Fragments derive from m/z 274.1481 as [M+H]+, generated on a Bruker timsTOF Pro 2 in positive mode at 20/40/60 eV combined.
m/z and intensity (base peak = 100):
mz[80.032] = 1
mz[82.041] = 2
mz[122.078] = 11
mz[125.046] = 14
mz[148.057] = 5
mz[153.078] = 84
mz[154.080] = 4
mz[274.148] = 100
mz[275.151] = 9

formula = C11H17F2N5O
groups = urea, pyrrolidine
smiles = CCn1nncc1CNC(=O)N1CCCC1C(F)F
